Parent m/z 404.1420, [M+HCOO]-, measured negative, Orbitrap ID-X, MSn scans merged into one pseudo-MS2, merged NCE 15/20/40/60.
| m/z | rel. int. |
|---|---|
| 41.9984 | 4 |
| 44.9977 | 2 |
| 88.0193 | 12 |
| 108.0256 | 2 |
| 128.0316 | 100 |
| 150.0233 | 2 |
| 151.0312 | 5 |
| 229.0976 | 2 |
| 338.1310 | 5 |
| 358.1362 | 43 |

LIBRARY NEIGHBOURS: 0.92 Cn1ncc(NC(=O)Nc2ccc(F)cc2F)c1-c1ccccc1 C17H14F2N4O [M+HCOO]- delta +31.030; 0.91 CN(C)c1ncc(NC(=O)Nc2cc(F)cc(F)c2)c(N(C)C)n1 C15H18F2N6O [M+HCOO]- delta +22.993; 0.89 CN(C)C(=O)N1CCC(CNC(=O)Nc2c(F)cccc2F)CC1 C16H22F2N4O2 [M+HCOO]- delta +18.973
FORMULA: C19H19F2N3O2
DIAGNOSTIC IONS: 41.9984 = cyanate
SMILES: Cc1ccc(N2CC(CNC(=O)Nc3c(F)cccc3F)CC2=O)cc1
